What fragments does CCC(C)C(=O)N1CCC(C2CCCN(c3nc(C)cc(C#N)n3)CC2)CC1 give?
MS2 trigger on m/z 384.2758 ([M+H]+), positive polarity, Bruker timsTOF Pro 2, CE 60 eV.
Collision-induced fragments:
mz,intensity,formula
79.055,5,C6H7+
81.070,9,C6H9+
82.066,9,C5H8N+
84.081,17,C5H10N+
91.056,3,C7H7+
93.070,3,C7H9+
95.086,8,C7H11+
105.046,9,C6H5N2+
118.041,5,C6H4N3+
120.057,8,C6H6N3+
135.067,14,C6H7N4+
138.129,4,C9H16N+
147.068,100,C7H7N4+
161.083,37,C8H9N4+
166.160,11,C11H20N+
173.083,7,C9H9N4+
187.099,5,C10H11N4+
213.114,3,C12H13N4+
215.131,3,C12H15N4+
300.219,18,C17H26N5+
Ion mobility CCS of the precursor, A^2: 190.4
